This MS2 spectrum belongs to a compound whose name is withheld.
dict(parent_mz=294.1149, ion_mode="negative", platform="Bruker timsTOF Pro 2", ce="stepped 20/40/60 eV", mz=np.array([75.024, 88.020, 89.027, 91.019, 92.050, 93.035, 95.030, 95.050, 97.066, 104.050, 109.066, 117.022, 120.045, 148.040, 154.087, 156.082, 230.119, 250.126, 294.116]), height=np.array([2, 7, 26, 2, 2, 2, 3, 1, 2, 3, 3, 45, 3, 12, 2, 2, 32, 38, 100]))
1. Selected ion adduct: [M-H]-
2. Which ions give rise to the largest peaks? 250.126 C14H17FNO2-; 148.040 C8H6NO2-; 109.066 C7H9O-; 95.030 C6H4F-; 89.027 C6H3N-
3. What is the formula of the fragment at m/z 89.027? C6H3N-
4. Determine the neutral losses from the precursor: CO2 (carbon dioxide) to 250.126
5. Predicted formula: C15H18FNO4
6. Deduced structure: O=C(O)c1ccc(C(=O)NCC2CCCCC2O)c(F)c1
